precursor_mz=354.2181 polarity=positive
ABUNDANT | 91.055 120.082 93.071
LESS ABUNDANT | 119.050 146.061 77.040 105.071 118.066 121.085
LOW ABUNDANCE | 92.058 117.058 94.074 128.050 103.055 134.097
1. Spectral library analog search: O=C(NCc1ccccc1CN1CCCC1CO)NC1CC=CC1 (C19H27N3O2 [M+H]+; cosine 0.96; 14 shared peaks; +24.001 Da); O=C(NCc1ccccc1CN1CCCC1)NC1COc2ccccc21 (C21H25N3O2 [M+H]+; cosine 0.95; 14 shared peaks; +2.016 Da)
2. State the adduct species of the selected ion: [M+H]+
3. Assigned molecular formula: C21H27N3O2
4. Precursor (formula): C21H28N3O2+
5. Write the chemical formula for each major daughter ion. 120.082 C8H10N+; 93.071 C7H9+; 91.055 C7H7+
6. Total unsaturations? 10
7. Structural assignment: CC(C)N(C)Cc1ccccc1CNC(=O)NC1COc2ccccc21
8. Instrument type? Bruker timsTOF Pro 2
9. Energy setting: 60 eV
10. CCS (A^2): 182.6
